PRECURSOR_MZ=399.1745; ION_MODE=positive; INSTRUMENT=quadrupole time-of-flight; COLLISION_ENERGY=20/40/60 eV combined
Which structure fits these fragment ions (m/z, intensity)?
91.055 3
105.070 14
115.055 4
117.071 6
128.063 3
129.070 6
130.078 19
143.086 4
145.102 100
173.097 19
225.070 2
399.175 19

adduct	[M+H]+
formula	C22H26N2O3S
smiles	Cc1cc(C)cc(C2(C(=O)N3CCN(S(C)(=O)=O)c4ccccc4C3)CC2)c1
name	4-[1-(3,5-dimethylphenyl)cyclopropanecarbonyl]-1-methanesulfonyl-2,3,4,5-tetrahydro-1H-1,4-benzodiazepine
